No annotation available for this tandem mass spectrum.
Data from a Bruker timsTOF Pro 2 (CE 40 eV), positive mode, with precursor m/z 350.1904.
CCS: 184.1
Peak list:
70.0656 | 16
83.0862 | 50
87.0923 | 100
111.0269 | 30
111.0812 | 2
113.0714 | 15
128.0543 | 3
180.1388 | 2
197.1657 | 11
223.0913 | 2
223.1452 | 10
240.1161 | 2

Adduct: [M+H]+
Formula: C18H27N3O2S
Groups: amide; urea; pyrrolidine; thiophene
Smiles: O=C(NCCc1cccs1)NC1CCN(C(=O)C2CCCCC2)C1
